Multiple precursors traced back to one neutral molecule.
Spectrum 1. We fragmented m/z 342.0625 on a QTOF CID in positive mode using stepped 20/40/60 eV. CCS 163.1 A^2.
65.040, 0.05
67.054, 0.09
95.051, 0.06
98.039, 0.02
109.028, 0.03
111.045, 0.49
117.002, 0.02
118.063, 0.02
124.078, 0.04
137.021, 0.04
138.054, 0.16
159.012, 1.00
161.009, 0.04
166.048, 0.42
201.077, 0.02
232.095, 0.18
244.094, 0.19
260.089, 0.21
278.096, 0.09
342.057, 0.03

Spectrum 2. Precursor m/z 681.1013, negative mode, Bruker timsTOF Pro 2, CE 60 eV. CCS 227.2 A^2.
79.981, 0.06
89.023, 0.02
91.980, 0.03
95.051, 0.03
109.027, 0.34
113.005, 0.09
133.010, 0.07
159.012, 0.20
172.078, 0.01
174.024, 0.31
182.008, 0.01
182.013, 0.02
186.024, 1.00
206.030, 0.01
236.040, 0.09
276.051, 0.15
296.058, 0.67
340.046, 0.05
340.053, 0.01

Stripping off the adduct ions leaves 341.0552 from 342.0625 as [M+H]+, 341.0543 from 681.1013 as [2M-H]-.
Question: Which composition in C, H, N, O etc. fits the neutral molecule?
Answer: C12H14F3NO5S
Question: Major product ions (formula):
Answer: from the [2M-H]- precursor, 159.012 C6H7O3S-, 133.010 C5H3F2O2-, 109.027 C4H4F3-, 79.981 H2NO2S-
Question: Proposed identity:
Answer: (3S,4S)-1-[(2,5-dimethylfuran-3-yl)sulfonyl]-4-(trifluoromethyl)pyrrolidine-3-carboxylic acid
Question: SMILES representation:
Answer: Cc1cc(S(=O)(=O)N2CC(C(=O)O)C(C(F)(F)F)C2)c(C)o1
